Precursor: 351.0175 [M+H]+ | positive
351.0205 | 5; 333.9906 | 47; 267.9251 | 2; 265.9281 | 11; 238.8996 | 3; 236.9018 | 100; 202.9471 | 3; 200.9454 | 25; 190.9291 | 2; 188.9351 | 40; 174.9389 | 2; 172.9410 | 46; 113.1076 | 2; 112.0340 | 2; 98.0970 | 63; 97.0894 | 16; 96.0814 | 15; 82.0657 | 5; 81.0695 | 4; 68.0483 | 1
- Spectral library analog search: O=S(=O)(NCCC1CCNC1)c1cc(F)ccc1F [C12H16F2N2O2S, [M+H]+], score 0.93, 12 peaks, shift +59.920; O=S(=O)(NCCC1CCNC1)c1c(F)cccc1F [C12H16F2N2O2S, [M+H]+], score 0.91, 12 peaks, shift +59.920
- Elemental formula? C12H16BrFN2O2S
- Give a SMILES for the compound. O=S(=O)(NCCC1CCNC1)c1ccc(F)cc1Br
- Name: 2-bromo-4-fluoro-N-[2-(pyrrolidin-3-yl)ethyl]benzene-1-sulfonamide
- Instrument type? Bruker timsTOF Pro 2
- CE: 40 eV
- Collision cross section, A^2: 166.6
